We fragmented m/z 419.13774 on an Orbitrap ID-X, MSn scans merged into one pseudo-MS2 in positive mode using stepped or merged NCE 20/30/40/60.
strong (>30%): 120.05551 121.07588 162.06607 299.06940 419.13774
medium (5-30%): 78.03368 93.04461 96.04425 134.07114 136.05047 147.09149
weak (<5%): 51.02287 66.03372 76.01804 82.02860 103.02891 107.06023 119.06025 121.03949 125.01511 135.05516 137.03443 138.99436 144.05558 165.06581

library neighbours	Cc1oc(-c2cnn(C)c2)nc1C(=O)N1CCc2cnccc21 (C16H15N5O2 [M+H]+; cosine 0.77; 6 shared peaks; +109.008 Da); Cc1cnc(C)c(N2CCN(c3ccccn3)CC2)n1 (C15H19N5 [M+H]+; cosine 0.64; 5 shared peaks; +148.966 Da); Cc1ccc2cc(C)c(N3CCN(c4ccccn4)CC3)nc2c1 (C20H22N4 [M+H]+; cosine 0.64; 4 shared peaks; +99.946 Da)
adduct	[M+H]+
formula	C22H19ClN6O
fragments	299.06940 C15H12ClN4O+, 121.07588 C7H9N2+, 120.05551 C6H6N3+
smiles	Clc1ccc(-c2nnc(-c3cccnc3N3CCN(c4ccccn4)CC3)o2)cc1
name	1-{3-[5-(4-CHLOROPHENYL)-1,3,4-OXADIAZOL-2-YL]PYRIDIN-2-YL}-4-(PYRIDIN-2-YL)PIPERAZINE
